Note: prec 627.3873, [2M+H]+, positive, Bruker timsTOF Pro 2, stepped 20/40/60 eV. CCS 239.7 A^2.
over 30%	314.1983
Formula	C17H23N5O
Fragments	314.1983 C17H24N5O+
Rdbe	9
Smiles	Cc1n[nH]c(C)c1CC(=O)N1CCCN(c2ccncc2)CC1
Name	2-(3,5-dimethyl-1H-pyrazol-4-yl)-1-[4-(pyridin-4-yl)-1,4-diazepan-1-yl]ethan-1-one
